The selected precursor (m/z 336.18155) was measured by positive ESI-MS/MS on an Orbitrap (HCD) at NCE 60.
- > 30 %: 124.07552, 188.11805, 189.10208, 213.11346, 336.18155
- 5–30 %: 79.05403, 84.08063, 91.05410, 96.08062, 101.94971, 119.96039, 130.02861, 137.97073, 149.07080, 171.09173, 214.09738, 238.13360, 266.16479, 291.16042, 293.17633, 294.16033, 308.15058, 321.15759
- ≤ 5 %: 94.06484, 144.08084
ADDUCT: [M+H]+
NEUTRAL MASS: 335.1746
PRECURSOR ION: C19H22N5O+
FRAGMENTS: 321.15759 C18H19N5O+, 188.11805 C11H14N3+, 171.09173 C11H11N2+, 149.07080 C8H9N2O+, 91.05410 C7H7+
NEUTRAL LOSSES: CH3 (a methyl radical) to 321.15759
FORMULA: C19H21N5O
RDBE: 12
SMILES: CCc1ccc2nc(Nc3nc(=O)c4c([nH]3)CCCC4)nc(C)c2c1
